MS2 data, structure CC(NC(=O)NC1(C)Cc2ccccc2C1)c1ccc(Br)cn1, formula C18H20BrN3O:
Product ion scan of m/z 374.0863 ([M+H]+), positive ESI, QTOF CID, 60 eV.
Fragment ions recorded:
mz,intensity,formula
183.976,100,C7H7BrN+
105.057,43,C7H7N+
104.050,22,C7H6N+
131.086,11,C10H11+
79.042,6,C5H5N+
91.054,5,C7H7+
155.946,4,C5H3BrN+
78.034,3,C5H4N+
77.038,3,C6H5+
78.046,3,C6H6+
CCS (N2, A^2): 178.8
